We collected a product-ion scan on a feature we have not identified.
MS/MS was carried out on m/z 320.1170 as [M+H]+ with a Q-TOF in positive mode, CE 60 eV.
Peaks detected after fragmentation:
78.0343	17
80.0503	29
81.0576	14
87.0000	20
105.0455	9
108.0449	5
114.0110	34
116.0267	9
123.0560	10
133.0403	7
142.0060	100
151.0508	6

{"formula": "C16H18ClN3O2", "smiles": "c1c(Cl)cn(C)c1C(=O)NCc1ccnc(OCC2CC2)c1"}
